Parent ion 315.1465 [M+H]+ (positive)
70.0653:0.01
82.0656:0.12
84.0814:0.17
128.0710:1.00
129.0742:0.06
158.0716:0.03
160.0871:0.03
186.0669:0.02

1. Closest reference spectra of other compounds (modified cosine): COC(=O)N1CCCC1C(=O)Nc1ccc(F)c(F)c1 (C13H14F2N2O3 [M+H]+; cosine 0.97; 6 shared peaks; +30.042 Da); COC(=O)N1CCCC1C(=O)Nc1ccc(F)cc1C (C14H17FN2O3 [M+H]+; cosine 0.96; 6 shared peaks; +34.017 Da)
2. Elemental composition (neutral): C16H18N4O3
3. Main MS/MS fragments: 128.0710 C6H10NO2+; 84.0814 C5H10N+; 82.0656 C5H8N+
4. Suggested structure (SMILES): COC(=O)N1CCCC1C(=O)Nc1ccc(-c2cc[nH]n2)cc1
5. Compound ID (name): methyl 2-{[4-(1H-pyrazol-3-yl)phenyl]carbamoyl}pyrrolidine-1-carboxylate
6. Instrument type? Bruker timsTOF Pro 2
7. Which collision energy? 40 eV
